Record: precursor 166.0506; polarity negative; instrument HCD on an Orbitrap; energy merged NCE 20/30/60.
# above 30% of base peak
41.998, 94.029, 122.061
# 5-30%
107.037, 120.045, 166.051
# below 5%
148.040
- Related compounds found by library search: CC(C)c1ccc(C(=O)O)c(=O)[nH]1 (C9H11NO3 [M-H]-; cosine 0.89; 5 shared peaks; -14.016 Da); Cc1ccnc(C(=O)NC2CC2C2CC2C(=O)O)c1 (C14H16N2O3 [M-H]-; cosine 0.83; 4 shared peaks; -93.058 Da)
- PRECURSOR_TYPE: [M-H]-
- Formulas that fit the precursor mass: C6H11F2NS (-0.9 ppm), C8H9NO3 (-2.2 ppm)
- Elemental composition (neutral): C8H9NO3
- What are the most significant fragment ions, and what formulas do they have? 122.061 C7H8NO-; 120.045 C7H6NO-; 107.037 C6H5NO-; 94.029 C5H4NO-; 41.998 CNO-
- SMILES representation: O=c1ccc(CCC(=O)O)c[nH]1
